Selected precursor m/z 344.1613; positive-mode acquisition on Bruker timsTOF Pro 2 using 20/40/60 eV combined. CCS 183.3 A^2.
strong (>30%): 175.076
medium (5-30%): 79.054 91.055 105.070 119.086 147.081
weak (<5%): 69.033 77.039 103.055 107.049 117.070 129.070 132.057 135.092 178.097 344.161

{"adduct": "[M+H]+", "candidate_formulas": "C18H21N3O4 (+2.4 ppm), C13H22ClN7O2 (+4.9 ppm), C13H19F2N7O2 (-8.2 ppm), C11H26N3O7P (+9.3 ppm); 50 CHNOPSFCl formulas within 10 ppm", "formula": "C18H21N3O4", "fragments": "175.076 C11H11O2+, 147.081 C10H11O+, 119.086 C9H11+, 117.070 C9H9+, 105.070 C8H9+, 91.055 C7H7+, 79.054 C6H7+, 77.039 C6H5+", "smiles": "Cc1nnc(C2CN(C(=O)c3cc(C4CC4)oc3C3CC3)CCO2)o1"}
